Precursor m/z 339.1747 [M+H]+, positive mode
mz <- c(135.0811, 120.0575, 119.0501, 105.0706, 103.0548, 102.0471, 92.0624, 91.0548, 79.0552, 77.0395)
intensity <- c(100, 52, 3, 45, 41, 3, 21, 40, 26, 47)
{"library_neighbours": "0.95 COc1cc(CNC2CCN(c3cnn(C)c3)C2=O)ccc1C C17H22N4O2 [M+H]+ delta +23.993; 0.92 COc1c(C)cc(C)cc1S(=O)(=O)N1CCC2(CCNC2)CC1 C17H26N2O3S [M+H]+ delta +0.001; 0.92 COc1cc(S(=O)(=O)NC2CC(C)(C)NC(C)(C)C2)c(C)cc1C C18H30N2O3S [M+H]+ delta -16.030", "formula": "C17H26N2O3S", "fragments": "135.0811 C9H11O+; 120.0575 C8H8O+; 105.0706 C8H9+; 103.0548 C8H7+; 77.0395 C6H5+", "diagnostic_ions": "91.0548 = benzyl/tropylium; 77.0395 = phenyl", "smiles": "COc1cc(CN2CCC(S(=O)(=O)N3CCCC3)C2)ccc1C", "instrument": "Bruker timsTOF Pro 2", "collision_energy": "60 eV"}
